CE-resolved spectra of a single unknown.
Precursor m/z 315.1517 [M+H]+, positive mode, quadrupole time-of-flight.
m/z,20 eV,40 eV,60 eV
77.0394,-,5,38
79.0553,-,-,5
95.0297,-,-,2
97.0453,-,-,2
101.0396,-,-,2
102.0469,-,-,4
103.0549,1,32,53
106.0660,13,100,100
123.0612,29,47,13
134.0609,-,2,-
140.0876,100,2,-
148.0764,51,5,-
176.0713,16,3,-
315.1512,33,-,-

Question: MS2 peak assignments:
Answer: 176.0713 C10H10NO2+; 140.0876 C8H11FN+; 123.0612 C8H8F+
Question: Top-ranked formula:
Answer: C18H19FN2O2
Question: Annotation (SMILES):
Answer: CC(=O)Nc1ccc(CC(=O)NCCc2cccc(F)c2)cc1
